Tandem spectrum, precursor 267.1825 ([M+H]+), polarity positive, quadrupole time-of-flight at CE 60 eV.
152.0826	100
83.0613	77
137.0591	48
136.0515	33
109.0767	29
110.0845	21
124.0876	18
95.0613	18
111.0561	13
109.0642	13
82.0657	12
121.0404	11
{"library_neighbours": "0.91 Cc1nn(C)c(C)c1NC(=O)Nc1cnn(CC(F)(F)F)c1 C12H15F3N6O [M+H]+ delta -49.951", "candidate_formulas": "C10H23FN4O3 (-0.7 ppm), C12H27ClN2O2 (-3.3 ppm), C13H22N4O2 (+3.6 ppm), C8H23ClN8 (+6.8 ppm), C10H26N4O2S (-9.1 ppm); 7 CHNOPSFCl formulas within 10 ppm", "formula": "C13H22N4O2", "name": "3-[(1-hydroxycyclobutyl)methyl]-3-methyl-1-(1,3,5-trimethyl-1H-pyrazol-4-yl)urea", "smiles": "Cc1nn(C)c(C)c1NC(=O)N(C)CC1(O)CCC1"}
